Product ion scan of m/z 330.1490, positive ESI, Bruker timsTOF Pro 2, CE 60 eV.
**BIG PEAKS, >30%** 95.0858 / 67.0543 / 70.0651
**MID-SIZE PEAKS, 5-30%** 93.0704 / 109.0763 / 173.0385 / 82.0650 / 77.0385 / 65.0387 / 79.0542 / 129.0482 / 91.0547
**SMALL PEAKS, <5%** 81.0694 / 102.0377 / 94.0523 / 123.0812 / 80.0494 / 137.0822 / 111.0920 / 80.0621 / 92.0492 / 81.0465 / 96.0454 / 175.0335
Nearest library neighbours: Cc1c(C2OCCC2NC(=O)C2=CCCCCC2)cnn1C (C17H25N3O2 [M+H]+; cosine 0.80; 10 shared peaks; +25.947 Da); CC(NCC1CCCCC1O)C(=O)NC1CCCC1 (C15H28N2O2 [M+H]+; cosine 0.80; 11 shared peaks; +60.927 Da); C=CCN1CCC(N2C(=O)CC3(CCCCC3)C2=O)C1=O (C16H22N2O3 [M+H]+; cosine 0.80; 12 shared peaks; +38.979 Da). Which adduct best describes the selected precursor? [M+H]+. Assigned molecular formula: C14H23N3O4S. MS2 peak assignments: 109.0763 C6H9N2+; 95.0858 C7H11+; 93.0704 C7H9+; 82.0650 C5H8N+; 77.0385 C6H5+; 70.0651 C4H8N+; 67.0543 C5H7+; 65.0387 C5H5+. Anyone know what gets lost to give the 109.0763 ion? C8H15NO4S. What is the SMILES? C(C)(C)c1nc(S(=O)(=O)NC2CCCCCC2C(=O)O)c[nH]1. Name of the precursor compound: rac-(1R,2S)-2-[2-(propan-2-yl)-1H-imidazole-4-sulfonamido]cycloheptane-1-carboxylic acid.
